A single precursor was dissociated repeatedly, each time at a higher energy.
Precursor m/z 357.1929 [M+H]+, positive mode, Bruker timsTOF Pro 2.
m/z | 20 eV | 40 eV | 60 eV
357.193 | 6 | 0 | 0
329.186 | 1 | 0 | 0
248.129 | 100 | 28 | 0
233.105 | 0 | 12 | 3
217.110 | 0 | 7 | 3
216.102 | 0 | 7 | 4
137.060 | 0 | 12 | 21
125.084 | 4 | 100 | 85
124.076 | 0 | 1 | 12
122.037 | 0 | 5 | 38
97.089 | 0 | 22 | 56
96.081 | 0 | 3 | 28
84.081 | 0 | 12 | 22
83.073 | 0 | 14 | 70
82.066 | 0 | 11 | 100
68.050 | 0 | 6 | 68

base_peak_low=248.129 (C14H18NO3+); base_peak_high=82.066 (C5H8N+)
- Give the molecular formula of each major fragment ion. 248.129 C14H18NO3+; 137.060 C8H9O2+; 124.076 C7H10NO+; 97.089 C6H11N+; 96.081 C6H10N+; 84.081 C5H10N+; 83.073 C5H9N+; 82.066 C5H8N+
- Write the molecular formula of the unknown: C19H24N4O3
- Deduced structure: COc1ccccc1OCC(=O)N1CCCC1Cn1cc(C2CC2)nn1
